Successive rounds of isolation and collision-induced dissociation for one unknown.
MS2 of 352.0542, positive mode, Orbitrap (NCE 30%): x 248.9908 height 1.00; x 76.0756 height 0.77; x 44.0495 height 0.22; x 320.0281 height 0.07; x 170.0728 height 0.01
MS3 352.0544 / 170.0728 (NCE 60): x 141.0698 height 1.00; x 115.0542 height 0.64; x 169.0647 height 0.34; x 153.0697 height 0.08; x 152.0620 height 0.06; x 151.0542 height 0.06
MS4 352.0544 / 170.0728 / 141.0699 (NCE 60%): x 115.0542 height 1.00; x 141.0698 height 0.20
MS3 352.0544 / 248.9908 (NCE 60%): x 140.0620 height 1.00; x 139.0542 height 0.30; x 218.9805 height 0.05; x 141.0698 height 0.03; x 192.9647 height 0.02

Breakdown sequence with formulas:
C16H19BrNO3+, minus C4H9BrNO2 gives C12H10O+, minus CHO gives C11H9+
C16H19BrNO3+, minus C4H9NO2 gives C12H10BrO+
What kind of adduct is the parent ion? [M+H]+
Which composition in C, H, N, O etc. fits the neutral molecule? C16H18BrNO3
Molecular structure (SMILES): COCCNC(=O)Cc1c(OC)ccc2cc(Br)ccc12
